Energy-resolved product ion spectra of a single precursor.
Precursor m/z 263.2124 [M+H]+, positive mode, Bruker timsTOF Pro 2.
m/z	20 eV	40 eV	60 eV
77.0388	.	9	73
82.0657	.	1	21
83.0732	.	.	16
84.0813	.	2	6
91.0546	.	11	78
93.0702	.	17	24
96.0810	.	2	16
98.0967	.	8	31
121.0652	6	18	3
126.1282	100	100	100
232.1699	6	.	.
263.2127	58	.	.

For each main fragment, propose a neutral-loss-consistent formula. 126.1282 C8H16N+; 121.0652 C8H9O+; 98.0967 C6H12N+; 96.0810 C6H10N+; 93.0702 C7H9+; 91.0546 C7H7+; 83.0732 C5H9N+; 82.0657 C5H8N+. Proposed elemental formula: C16H26N2O. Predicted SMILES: CN1CCC(C)(CNCc2ccc(CO)cc2)CC1.
